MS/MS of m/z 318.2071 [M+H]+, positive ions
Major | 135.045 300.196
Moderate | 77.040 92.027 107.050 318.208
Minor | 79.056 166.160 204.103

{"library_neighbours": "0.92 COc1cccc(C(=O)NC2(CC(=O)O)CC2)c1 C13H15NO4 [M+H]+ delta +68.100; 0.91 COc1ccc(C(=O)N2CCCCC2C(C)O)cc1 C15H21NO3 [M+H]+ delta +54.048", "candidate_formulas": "C19H27NO3 (+2.3 ppm), C9H25F2N7O3 (+3.6 ppm), C16H31NO3S (-8.3 ppm); 12 CHNOPSFCl formulas within 10 ppm", "formula": "C19H27NO3", "diagnostic_ions": "135.045 = methylenedioxybenzyl or methoxybenzoyl, 77.040 = phenyl", "groups": "amide, alcohol, methoxy, benzene ring, pyrrolidine", "smiles": "COc1ccc(C(=O)N2CCCC2C2CC(C)CCC2O)cc1", "instrument": "Bruker timsTOF Pro 2", "collision_energy": "20/40/60 eV combined", "ccs": "178.1"}
